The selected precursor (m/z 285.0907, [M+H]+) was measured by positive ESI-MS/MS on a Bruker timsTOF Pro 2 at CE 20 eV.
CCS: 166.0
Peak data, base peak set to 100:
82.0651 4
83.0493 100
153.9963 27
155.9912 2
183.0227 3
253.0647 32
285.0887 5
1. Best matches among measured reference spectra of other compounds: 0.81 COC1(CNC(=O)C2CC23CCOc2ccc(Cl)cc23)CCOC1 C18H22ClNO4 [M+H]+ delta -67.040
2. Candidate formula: C12H16N2O4S
3. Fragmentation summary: 253.0647 C11H13N2O3S+; 153.9963 C6H4NO2S+; 83.0493 C5H7O+; 82.0651 C5H8N+
4. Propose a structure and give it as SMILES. COC1(CNC(=O)c2cc(C(N)=O)cs2)CCOC1
